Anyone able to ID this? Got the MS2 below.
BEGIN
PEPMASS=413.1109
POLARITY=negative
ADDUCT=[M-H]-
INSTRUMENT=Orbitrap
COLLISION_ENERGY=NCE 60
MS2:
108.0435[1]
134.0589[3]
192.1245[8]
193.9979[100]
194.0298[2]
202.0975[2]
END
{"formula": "C17H18ClF3N6O", "groups": "tertiary amine, urea, benzene ring, piperazine, pyrimidine, trifluoromethyl, aryl chloride", "smiles": "CN1CCN(c2ncc(NC(=O)Nc3ccc(Cl)c(C(F)(F)F)c3)cn2)CC1"}
